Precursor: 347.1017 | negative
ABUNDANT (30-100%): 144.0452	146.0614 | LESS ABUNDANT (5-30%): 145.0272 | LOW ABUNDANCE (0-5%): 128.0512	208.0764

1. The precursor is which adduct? [M-H]-
2. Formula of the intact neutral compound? C18H15F3N2O2
3. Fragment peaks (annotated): 146.0614 C9H8NO-; 145.0272 C7H4F3-; 144.0452 C9H6NO-
4. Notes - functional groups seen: amide; lactam; benzene ring; trifluoromethyl
5. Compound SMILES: O=C1CC(C(=O)NCc2ccc(C(F)(F)F)cc2)c2ccccc2N1
6. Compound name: 2-oxo-N-{[4-(trifluoromethyl)phenyl]methyl}-1,2,3,4-tetrahydroquinoline-4-carboxamide
7. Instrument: Bruker timsTOF Pro 2
8. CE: 40 eV
9. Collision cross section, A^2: 187.0
